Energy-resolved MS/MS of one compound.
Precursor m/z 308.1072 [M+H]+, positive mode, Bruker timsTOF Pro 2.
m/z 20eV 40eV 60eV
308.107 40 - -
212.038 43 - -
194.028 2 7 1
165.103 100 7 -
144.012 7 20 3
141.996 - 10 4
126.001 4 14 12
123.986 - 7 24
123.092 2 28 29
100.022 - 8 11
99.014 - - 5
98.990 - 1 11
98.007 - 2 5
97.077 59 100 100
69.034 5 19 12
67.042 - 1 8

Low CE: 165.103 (C9H13N2O+) most intense. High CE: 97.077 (C5H9N2+) most intense.
Question: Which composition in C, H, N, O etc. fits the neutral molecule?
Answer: C14H17N3O3S
Question: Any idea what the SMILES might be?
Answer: C(C(=O)Nc1cc(C(=O)O)cs1)C(C)n1nc(C)cc1C
